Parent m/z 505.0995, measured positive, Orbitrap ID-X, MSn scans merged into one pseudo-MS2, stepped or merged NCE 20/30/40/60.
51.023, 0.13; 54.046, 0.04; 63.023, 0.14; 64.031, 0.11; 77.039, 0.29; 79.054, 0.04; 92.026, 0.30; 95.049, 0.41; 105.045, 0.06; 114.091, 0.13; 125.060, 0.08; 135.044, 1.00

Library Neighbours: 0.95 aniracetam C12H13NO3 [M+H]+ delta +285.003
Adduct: [M+H]+
Formula: C23H25IN2O3
Fragments: 135.044 C8H7O2+, 114.091 C6H12NO+, 95.049 C6H7O+, 92.026 C6H4O+, 77.039 C6H5+, 64.031 C5H4+, 63.023 C5H3+, 51.023 C4H3+
Smiles: COc1ccc(C(=O)c2c(C)n(CCN3CCOCC3)c3cc(I)ccc23)cc1
